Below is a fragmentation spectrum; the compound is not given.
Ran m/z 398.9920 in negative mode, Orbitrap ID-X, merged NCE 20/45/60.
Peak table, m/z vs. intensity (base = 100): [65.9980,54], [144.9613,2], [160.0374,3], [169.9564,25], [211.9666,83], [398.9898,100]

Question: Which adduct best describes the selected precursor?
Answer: [M-H]-
Question: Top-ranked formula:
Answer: C17H9Cl2F3N2O2
Question: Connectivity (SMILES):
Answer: N#CC(C(=O)Nc1ccc(C(F)(F)F)cc1)=C(O)c1cc(Cl)cc(Cl)c1
Question: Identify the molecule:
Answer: TPC2-A1-N
